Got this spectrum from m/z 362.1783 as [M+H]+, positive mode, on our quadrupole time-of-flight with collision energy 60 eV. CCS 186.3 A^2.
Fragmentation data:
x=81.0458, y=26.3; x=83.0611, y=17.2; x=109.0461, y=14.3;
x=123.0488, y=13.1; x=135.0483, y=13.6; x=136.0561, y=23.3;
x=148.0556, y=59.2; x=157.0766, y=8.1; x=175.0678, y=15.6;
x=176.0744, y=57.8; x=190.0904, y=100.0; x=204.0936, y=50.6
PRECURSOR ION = C21H21FN5+
DIAGNOSTIC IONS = 109.0461 = fluorobenzyl
FORMULA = C21H20FN5
SMILES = Cc1nccn1-c1ccc(CNCc2c[nH]nc2-c2ccccc2)cc1F
NAME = {[3-fluoro-4-(2-methyl-1H-imidazol-1-yl)phenyl]methyl}[(3-phenyl-1H-pyrazol-4-yl)methyl]amine
